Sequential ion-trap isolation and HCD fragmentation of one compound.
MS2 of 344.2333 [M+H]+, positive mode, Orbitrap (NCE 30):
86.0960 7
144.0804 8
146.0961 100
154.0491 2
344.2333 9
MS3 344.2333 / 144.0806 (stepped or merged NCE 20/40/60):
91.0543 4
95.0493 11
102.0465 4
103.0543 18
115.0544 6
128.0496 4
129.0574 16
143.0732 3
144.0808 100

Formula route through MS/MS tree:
C20H30N3O2+, minus C10H20N2O2 gives C10H10N+
Composition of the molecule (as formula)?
C20H29N3O2
Annotated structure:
CC(C)C(=O)N1CCC(C(=O)NC2CN(C)Cc3ccccc32)CC1
